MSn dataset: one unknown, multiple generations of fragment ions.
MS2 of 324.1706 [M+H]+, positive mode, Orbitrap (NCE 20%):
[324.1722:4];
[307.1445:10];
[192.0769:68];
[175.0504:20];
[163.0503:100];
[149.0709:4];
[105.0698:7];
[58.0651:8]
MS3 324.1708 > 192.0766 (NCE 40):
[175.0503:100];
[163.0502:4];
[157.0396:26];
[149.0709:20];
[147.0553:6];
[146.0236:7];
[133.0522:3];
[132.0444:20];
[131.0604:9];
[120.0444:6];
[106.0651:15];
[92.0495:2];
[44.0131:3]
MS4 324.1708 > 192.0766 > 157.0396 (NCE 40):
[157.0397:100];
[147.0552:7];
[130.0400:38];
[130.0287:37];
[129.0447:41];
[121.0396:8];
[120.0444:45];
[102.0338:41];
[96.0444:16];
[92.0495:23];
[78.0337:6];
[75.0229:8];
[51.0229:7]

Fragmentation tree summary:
C19H22N3O2+ -(C10H12)-> C9H10N3O2+ -(H5NO)-> C9H5N2O+
{"formula": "C19H21N3O2", "smiles": "CC1(C)CN(C(=O)Nc2cccc(C(N)=O)c2)C1c1ccccc1"}
